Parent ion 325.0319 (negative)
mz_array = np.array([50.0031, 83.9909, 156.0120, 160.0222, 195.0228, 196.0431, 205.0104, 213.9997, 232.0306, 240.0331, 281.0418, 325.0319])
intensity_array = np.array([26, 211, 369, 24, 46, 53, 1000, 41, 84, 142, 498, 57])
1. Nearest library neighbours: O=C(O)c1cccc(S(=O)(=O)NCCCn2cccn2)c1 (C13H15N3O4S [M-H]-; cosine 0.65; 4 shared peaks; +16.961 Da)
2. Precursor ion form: [M-H]-
3. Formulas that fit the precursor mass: C16H11ClN4S (-0.4 ppm), C13H14N2O4S2 (-1.0 ppm), C11H15ClO9 (-3.9 ppm), C13H18Cl2FO2P (-4.2 ppm), C19H9F3S (+4.5 ppm); 52 CHNOPSFCl formulas within 5 ppm
4. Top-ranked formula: C13H14N2O4S2
5. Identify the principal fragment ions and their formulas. 281.0418 C12H13N2O2S2-, 240.0331 C10H10NO4S-, 205.0104 C6H9N2O2S2-, 196.0431 C9H10NO2S-, 156.0120 C6H6NO2S-, 83.9909 C3H2NS-
6. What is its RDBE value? 8
7. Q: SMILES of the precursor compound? CC(C)(NS(=O)(=O)c1cccc(C(=O)O)c1)c1nccs1
8. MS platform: Orbitrap ID-X
9. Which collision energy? 30% (normalized)
